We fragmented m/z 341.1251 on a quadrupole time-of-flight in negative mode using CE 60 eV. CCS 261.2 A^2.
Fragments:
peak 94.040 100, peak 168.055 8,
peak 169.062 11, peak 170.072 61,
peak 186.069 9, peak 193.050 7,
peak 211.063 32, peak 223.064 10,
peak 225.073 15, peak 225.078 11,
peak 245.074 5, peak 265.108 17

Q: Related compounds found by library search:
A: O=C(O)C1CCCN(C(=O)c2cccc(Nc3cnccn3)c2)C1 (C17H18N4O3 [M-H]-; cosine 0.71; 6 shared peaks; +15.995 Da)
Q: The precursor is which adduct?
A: [M-H]-
Q: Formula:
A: C17H18N4O4
Q: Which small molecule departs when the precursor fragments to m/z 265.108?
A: C2H4O3
Q: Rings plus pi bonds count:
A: 11
Q: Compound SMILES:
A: c1(Nc2cnccn2)cccc(C(=O)N2CCC(OC)(C(=O)O)C2)c1
Q: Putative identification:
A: 3-methoxy-1-{3-[(pyrazin-2-yl)amino]benzoyl}pyrrolidine-3-carboxylic acid
